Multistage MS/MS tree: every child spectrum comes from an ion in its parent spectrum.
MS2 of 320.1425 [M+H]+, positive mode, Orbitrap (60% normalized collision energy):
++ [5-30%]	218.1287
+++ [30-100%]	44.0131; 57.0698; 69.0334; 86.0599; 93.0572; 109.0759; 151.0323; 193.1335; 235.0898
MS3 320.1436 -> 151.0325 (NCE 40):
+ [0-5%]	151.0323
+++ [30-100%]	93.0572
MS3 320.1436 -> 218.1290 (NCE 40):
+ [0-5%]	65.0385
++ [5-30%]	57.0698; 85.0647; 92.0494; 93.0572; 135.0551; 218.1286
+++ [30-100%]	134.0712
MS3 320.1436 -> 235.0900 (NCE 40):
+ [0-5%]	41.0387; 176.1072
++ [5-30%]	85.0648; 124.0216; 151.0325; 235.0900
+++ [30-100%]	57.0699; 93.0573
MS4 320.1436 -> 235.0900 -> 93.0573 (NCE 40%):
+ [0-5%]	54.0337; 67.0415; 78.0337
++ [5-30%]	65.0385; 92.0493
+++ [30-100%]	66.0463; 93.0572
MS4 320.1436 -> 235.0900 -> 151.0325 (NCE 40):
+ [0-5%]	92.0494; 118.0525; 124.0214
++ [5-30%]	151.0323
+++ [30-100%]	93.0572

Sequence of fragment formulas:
C16H22N3O2S+ -(C9H15NO2)-> C7H7N2S+
C16H22N3O2S+ -(C4H7NO)-> C12H15N2OS+ -(C6H8NOS)-> C6H7N+
C16H22N3O2S+ -(C4H7NO)-> C12H15N2OS+ -(C5H8O)-> C7H7N2S+
formula: C16H21N3O2S
smiles: N(C(=O)CC(C)C)c1ccc(NC(=S)NC(=O)C2CC2)cc1
